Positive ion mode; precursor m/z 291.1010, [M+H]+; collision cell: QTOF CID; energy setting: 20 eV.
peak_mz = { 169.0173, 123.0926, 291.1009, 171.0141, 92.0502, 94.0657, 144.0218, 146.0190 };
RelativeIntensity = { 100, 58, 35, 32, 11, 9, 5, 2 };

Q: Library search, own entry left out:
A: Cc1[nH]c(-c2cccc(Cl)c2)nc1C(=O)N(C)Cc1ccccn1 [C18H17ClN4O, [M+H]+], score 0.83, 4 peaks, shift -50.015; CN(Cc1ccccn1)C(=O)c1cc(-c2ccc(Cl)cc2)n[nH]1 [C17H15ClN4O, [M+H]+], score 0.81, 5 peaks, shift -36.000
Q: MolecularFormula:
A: C14H15ClN4O
Q: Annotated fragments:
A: 169.0173 C7H6ClN2O+; 123.0926 C7H11N2+; 94.0657 C6H8N+; 92.0502 C6H6N+
Q: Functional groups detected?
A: urea; pyridine; aryl chloride
Q: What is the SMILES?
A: Cc1nccc(NC(=O)N(C)Cc2cccnc2)c1Cl
